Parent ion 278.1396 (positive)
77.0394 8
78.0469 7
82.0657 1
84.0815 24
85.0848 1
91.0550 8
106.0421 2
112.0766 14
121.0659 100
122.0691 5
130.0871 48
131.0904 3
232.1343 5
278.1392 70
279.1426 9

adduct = [M+H]+
formula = C15H19NO4
precursor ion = C15H20NO4+
fragments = 130.0871 C6H12NO2+, 121.0659 C8H9O+, 112.0766 C6H10NO+, 84.0815 C5H10N+, 77.0394 C6H5+
smiles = COc1ccc(CC(=O)N2CCC(C)(C(=O)O)C2)cc1
instrument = Bruker timsTOF Pro 2
collision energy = stepped 20/40/60 eV
ccs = 164.7
